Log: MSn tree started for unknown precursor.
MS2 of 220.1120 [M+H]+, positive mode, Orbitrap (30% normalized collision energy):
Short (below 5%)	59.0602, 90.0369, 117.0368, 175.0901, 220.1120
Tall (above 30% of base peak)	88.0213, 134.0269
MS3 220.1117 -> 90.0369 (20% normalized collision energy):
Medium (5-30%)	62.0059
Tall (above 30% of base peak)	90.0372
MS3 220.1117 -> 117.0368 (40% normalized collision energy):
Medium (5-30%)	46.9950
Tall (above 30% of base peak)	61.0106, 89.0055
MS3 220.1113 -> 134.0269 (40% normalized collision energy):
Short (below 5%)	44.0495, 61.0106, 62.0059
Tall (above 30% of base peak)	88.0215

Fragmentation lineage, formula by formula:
C8H18N3O2S+ -(C5H10N2O2)-> C3H8NS+
C8H18N3O2S+ -(C3H9N3O)-> C5H9OS+
C8H18N3O2S+ -(C4H10N2)-> C4H8NO2S+
1. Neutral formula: C8H17N3O2S
2. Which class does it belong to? Organic acids and derivatives / Carboxylic acids and derivatives
3. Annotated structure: CC(N)=NCCSCCC(N)C(=O)O
